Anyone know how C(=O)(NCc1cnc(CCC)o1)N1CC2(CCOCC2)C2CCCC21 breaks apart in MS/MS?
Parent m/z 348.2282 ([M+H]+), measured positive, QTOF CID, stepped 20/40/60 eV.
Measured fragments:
79.055 ... 12 <C6H7+>
91.055 ... 11 <C7H7+>
93.070 ... 15 <C7H9+>
105.071 ... 8 <C8H9+>
107.086 ... 7 <C8H11+>
121.102 ... 19 <C9H13+>
151.112 ... 14 <C10H15O+>
167.082 ... 14 <C8H11N2O2+>
182.155 ... 7 <C11H20NO+>
208.134 ... 31 <C12H18NO2+>
278.186 ... 6 <C15H24N3O2+>
348.229 ... 100 <C19H30N3O3+>
Ion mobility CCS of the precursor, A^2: 193.8
